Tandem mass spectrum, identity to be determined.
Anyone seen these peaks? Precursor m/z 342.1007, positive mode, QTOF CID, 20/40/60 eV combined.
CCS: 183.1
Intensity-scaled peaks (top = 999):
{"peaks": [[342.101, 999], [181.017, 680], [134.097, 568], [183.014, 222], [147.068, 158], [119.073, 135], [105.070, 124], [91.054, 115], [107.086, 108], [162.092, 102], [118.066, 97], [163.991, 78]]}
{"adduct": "[M+H]+", "formula": "C18H16ClN3O2", "smiles": "Cc1ccc(C)c(NC(=O)Cn2cnc3cc(Cl)ccc3c2=O)c1"}
